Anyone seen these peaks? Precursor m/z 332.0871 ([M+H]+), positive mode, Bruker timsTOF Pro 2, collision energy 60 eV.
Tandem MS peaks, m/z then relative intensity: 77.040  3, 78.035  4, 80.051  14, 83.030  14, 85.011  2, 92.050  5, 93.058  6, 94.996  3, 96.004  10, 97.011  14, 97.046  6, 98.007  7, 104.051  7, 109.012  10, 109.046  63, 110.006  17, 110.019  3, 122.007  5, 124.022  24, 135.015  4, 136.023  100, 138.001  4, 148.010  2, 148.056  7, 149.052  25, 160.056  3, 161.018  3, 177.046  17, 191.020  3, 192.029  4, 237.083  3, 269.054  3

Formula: C16H14FN3O2S
Smiles: Cc1cc(-c2noc(-c3cnc(C4CCCO4)s3)n2)ccc1F
Name: 3-(4-fluoro-3-methylphenyl)-5-[2-(oxolan-2-yl)-1,3-thiazol-5-yl]-1,2,4-oxadiazole
